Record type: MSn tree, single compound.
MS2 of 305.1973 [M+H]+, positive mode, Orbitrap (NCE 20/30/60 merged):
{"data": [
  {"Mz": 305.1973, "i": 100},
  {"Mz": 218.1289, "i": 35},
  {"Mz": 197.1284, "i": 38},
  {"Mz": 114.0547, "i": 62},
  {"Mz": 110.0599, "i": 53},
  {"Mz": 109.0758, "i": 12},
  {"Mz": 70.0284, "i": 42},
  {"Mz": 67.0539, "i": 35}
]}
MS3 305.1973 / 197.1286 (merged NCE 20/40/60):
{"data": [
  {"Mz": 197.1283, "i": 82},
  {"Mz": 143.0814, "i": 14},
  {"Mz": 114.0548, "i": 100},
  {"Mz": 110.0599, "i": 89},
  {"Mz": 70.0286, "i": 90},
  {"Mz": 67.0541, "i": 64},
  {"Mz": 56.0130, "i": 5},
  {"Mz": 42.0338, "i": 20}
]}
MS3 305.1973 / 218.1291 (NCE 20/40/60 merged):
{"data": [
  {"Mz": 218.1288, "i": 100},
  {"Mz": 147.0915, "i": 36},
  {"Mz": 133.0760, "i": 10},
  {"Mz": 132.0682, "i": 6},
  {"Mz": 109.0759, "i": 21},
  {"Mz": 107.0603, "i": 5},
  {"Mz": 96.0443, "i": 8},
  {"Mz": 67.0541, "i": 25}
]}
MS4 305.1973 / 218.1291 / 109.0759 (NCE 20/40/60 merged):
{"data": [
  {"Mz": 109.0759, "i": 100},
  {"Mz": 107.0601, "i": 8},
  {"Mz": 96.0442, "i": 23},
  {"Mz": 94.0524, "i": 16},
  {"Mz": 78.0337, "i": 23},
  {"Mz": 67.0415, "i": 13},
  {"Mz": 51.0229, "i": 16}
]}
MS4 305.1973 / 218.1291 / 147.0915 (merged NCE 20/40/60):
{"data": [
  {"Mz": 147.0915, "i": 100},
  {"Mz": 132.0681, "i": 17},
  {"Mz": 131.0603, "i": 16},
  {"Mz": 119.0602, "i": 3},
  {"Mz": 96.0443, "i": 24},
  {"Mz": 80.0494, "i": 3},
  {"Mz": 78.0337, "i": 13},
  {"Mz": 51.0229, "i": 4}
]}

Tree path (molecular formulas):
C16H25N4O2+, minus C6H8N2 gives C10H17N2O2+
C16H25N4O2+, minus C4H9NO gives C12H16N3O+, minus C6H7NO gives C6H9N2+
C16H25N4O2+, minus C4H9NO gives C12H16N3O+, minus C3H5NO gives C9H11N2+
1. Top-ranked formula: C16H24N4O2
2. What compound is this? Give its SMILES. CN(c1ccccn1)C1CCN(C(=O)N2CCOCC2)CC1
